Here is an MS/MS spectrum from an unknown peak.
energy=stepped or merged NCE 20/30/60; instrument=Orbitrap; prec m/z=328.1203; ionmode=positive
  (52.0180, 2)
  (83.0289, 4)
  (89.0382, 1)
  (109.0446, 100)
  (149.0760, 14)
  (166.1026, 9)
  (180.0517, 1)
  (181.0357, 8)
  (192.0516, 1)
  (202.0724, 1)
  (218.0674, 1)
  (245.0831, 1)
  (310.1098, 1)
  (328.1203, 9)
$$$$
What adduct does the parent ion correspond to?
[M+H]+
Chemical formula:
C16H14FN5O2
Canonical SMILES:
O=C(c1[nH]nc2c(=O)[nH]cnc12)N(Cc1ccccc1F)C1CC1
